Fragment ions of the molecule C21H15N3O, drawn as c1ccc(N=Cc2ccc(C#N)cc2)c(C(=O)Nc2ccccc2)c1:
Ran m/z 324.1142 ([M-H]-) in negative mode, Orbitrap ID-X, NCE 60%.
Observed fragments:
92.050:5[C6H6N-] 102.035:100[C7H4N-] 145.041:8[C8H5N2O-] 232.064:81[C15H8N2O-]
